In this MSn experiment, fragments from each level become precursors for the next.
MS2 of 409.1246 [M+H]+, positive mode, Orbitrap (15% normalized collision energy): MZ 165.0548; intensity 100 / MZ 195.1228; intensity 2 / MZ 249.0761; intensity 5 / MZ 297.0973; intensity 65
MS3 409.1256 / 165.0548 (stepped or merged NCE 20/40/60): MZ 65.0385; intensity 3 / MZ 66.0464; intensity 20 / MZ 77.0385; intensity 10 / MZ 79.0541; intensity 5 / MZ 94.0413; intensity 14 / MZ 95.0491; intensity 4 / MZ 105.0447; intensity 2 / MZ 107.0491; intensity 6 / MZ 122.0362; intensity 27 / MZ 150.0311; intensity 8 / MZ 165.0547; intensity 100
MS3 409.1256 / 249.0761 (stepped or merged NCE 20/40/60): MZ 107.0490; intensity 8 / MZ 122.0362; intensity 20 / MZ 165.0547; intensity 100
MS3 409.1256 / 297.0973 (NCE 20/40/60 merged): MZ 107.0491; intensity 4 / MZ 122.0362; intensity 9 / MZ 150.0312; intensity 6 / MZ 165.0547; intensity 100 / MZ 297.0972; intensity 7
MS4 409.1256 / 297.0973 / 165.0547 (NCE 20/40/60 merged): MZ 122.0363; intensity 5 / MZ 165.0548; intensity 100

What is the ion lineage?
C18H21N2O9+, minus C9H12N2O6 gives C9H9O3+
C18H21N2O9+, minus C5H8N2O4 gives C13H13O5+
C18H21N2O9+, minus C4H4N2O2 gives C14H17O7+, minus C5H8O4 gives C9H9O3+
Formula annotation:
C18H20N2O9
Identified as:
Kipukasin H
Any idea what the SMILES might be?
C(=O)(OC1C(O)C(CO)OC1n1ccc(=O)[nH]c1=O)c1c(C)cc(O)cc1OC
